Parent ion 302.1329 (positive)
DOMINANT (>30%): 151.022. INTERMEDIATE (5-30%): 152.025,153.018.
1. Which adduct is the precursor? [M+H]+
2. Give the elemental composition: C16H19N3OS
3. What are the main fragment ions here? 151.022 C8H7OS+
4. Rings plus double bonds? 9
5. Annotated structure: O=C(c1cc2c(s1)CCC2)N1CCCC(n2ccnc2)C1
6. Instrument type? Bruker timsTOF Pro 2
7. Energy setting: 40 eV
8. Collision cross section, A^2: 175.1
